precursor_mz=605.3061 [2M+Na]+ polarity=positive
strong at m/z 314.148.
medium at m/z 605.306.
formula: C15H21N3O3
fragments: 314.148 C15H21N3NaO3+
instrument: Bruker timsTOF Pro 2
collision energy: 20 eV
ccs: 243.1
